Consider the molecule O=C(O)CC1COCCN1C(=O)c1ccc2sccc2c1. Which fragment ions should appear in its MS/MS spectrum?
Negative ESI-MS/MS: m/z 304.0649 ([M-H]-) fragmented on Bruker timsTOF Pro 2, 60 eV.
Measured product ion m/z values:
<x>133.0117 158.0087 172.0244 159.0720</x>
<y>100.0 23.7 23.3 9.1</y>
<ann>"C8H5S-" "C9H4NS-" "C10H6NS-" ""</ann>
CCS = 190.4
